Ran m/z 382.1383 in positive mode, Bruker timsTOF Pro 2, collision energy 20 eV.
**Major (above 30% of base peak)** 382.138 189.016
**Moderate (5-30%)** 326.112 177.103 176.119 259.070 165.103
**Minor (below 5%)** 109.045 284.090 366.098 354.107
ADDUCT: [M+H]+
NEUTRAL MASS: 381.1300
PRECURSOR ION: C18H19F3N3O3+
FRAGMENTS: 326.112 C15H15F3N3O2+, 189.016 C8H4F3O2+, 109.045 C7H6F+
DIAGNOSTIC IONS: 109.045 = fluorobenzyl
FORMULA: C18H18F3N3O3
RDBE: 10
GROUPS: amide; benzene ring; pyrrolidine; aryl fluoride
SMILES: Fc1cc(OC(F)F)ccc1C(=O)N1CCC2CCC21c1nnc(CC)o1
